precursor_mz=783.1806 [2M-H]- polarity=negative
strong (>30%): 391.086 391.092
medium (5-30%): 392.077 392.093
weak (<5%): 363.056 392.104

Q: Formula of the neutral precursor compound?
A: C20H16N4O3S
Q: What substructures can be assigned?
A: amide; lactam; thioether; benzene ring
Q: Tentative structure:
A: O=C1CCSc2ccc(C(=O)Nc3ccc(Oc4cnccn4)cc3)cc2N1
Q: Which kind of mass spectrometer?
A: Bruker timsTOF Pro 2
Q: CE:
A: 40 eV
Q: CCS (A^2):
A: 283.8
